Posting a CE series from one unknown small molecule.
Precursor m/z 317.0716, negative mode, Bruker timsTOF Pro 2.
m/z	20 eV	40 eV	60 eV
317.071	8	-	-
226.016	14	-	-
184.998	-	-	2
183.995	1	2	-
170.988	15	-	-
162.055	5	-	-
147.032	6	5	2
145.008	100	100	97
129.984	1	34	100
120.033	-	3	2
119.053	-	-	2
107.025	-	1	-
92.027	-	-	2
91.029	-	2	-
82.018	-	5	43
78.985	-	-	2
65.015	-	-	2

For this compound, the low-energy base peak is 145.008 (C4H5N2O2S-) and the high-energy base peak is 129.984 (C3H2N2O2S-).
- Give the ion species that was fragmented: [M-H]-
- Deduce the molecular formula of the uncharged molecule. C14H14N4O3S
- Proposed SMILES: CS(=O)(=O)c1nccn1Cc1nc(Cc2ccccc2)no1
